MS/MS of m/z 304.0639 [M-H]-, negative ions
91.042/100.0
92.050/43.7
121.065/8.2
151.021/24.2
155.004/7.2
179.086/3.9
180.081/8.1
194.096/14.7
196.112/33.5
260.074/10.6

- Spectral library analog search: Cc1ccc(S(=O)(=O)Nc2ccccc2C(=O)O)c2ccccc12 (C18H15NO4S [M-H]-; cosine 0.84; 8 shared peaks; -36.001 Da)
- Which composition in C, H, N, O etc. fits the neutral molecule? C15H15NO4S
- What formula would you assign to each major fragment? 151.021 C8H7OS-, 92.050 C6H6N-, 91.042 C6H5N-
- Substructures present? carboxylic acid; aniline nitrogen; sulfonamide; benzene ring
- Translate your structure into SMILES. Cc1ccc(C)c(S(=O)(=O)Nc2ccccc2C(=O)O)c1
- Name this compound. 2-(2,5-Dimethyl-benzenesulfonylamino)-benzoic acid
- Instrument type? Orbitrap ID-X
- Which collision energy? NCE 60%
